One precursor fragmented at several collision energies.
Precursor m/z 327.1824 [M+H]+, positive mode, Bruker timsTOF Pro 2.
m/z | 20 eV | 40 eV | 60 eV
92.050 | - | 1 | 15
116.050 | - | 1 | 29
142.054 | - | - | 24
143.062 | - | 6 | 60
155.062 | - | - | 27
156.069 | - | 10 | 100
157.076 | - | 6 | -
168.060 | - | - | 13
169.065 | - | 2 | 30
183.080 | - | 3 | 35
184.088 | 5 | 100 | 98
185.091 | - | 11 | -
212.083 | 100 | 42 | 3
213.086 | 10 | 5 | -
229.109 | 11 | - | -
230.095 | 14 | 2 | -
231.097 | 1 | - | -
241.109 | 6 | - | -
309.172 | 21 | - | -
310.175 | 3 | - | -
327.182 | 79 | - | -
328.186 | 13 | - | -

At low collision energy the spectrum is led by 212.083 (C12H10N3O+); at high energy, 156.069 (C10H8N2+) takes over.
FRAGMENTS: 309.172 C18H21N4O+; 229.109 C12H13N4O+; 212.083 C12H10N3O+; 184.088 C11H10N3+; 183.080 C13H11O+; 156.069 C10H8N2+; 155.062 C10H7N2+; 143.062 C9H7N2+
FORMULA: C18H22N4O2
SMILES: Cc1ccc(Nc2cccc(C(=O)NCC(O)C3CCC3)c2)nn1
